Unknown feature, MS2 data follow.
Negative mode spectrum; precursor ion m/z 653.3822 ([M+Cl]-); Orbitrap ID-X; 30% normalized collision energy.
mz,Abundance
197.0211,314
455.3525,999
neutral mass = 618.4132
formula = C36H58O8
rdbe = 8
smiles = CC1(C)CCC2(C(=O)OC3OC(CO)C(O)C(O)C3O)CCC3(C)C(=CCC4C5(C)CCC(O)C(C)(C)C5CCC43C)C2C1
reported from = Panax japonicus, Hemsleya macrosperma, among others
